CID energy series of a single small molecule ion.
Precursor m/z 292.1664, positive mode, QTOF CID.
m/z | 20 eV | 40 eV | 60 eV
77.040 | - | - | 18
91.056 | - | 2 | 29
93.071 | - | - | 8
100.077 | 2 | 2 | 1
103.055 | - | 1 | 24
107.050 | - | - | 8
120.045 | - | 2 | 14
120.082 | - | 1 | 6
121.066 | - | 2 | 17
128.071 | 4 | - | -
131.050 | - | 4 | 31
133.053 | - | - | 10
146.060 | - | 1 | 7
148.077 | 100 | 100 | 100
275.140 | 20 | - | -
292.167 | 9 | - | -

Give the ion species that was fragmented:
[M+H]+
Which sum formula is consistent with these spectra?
C15H21N3O3
What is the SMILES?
CC(C)(CNC(=O)C1NCCOc2ccccc21)C(N)=O
